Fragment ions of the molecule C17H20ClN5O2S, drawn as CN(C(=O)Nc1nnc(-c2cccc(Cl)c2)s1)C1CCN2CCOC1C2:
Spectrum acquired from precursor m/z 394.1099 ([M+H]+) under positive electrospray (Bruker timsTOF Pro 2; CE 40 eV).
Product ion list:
86.060:8%(C4H8NO+) 98.060:2%(C5H8NO+) 100.076:5%(C5H10NO+) 126.092:6%(C7H12NO+) 129.103:14%(C6H13N2O+) 157.134:100%(C8H17N2O+) 237.984:19%(C9H5ClN3OS+)
CCS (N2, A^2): 205.2
